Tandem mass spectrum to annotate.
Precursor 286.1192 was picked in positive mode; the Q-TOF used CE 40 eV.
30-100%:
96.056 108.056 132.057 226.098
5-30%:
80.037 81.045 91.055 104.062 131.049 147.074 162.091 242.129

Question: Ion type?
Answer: [M+H]+
Question: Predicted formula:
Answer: C15H15N3O3
Question: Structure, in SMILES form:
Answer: COc1cccc2c1CCN(c1ncncc1C(=O)O)C2
